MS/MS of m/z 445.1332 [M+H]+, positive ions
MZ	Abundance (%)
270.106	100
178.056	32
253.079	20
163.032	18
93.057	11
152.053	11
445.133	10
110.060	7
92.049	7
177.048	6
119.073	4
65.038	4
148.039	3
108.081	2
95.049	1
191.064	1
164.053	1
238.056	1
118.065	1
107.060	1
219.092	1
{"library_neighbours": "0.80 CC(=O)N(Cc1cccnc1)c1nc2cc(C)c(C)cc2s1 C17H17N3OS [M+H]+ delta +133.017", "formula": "C24H20N4O3S", "precursor_ion": "C24H21N4O3S+", "fragments": "270.106 C15H16N3S+; 253.079 C15H13N2S+; 178.056 C9H10N2S+; 177.048 C9H9N2S+; 148.039 C8H6NO2+; 93.057 C6H7N+; 92.049 C6H6N+", "rdbe": "17", "smiles": "Cc1ccc2sc(N(Cc3ccccn3)C(=O)Cn3c(=O)oc4ccccc43)nc2c1C", "instrument": "Orbitrap ID-X, MSn scans merged into one pseudo-MS2", "collision_energy": "stepped or merged NCE 20/30/40/60"}
